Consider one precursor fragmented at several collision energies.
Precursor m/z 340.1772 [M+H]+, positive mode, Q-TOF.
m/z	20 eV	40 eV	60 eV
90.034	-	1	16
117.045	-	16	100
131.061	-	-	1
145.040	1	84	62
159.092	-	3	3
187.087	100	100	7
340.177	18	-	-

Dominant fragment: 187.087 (C11H11N2O+) at low energy, 117.045 (C7H5N2+) at high energy.
Peak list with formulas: 187.087 C11H11N2O+, 145.040 C8H5N2O+, 117.045 C7H5N2+. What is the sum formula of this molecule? C18H21N5O2. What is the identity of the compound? 5-[2-(5-methyl-1,2,4-oxadiazol-3-yl)pyrrolidine-1-carbonyl]-1-(propan-2-yl)-1H-1,3-benzodiazole. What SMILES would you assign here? Cc1nc(C2CCCN2C(=O)c2ccc3c(c2)ncn3C(C)C)no1.
